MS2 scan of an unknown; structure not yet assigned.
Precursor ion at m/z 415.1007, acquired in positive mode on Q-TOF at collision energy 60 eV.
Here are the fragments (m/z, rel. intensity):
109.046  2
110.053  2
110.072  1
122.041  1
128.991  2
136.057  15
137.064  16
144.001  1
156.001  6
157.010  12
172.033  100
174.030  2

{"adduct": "[M+H]+", "formula": "C17H20ClFN4O3S", "smiles": "Clc1cc(N(C)CC(=O)Nc2cc(C)nn2C2CCS(=O)(=O)C2)ccc1F"}
